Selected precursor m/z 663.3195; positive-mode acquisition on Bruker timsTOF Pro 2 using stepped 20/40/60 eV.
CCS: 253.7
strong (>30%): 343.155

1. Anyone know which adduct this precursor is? [2M+Na]+
2. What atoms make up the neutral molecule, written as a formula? C16H21FN4O2
3. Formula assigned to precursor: C32H42F2N8NaO4+
